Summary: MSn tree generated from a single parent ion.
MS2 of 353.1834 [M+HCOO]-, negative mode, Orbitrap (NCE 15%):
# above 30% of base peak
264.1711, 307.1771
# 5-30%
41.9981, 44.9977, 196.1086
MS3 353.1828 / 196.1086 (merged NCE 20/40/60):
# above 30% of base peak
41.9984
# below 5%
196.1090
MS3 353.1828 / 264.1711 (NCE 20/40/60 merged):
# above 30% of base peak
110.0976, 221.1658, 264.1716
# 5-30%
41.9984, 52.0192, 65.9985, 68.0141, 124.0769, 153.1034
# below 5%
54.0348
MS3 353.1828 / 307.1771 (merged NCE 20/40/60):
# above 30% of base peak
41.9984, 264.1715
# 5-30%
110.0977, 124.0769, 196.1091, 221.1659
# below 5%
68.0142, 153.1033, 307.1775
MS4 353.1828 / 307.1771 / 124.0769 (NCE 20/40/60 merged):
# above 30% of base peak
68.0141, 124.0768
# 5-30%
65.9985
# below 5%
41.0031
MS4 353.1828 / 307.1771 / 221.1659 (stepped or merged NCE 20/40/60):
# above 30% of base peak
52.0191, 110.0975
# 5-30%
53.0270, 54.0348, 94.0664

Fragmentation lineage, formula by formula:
C16H25N4O5-, minus C7H11NO3 gives C9H14N3O2-
C16H25N4O5-, minus CH2O2 gives C15H23N4O3-, minus C8H13N3O2 gives C7H10NO-
{"formula": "C15H24N4O3", "smiles": "CC(C)(C)n1cc(CNC(=O)NCC2CCC2)c(=O)[nH]c1=O"}
